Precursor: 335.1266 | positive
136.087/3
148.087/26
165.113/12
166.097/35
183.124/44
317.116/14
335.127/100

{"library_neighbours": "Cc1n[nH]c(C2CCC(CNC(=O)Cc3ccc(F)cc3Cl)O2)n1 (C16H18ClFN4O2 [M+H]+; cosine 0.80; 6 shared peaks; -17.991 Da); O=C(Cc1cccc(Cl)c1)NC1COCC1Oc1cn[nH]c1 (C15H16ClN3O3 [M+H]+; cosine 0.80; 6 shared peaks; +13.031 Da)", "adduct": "[M+H]+", "candidate_formulas": "C11H24FO8P (+0.1 ppm), C15H19N4O3P (-0.5 ppm), C16H19ClN4O2 (-1.0 ppm), C11H16F2N6O4 (-2.4 ppm); 38 CHNOPSFCl formulas within 5 ppm", "formula": "C16H19ClN4O2", "fragments": "183.124 C8H15N4O+; 166.097 C8H12N3O+; 148.087 C8H10N3+", "smiles": "C1CC(c2n[nH]c(C)n2)OC1CNC(=O)Cc1ccccc1Cl", "instrument": "Orbitrap ID-X", "collision_energy": "NCE 20"}
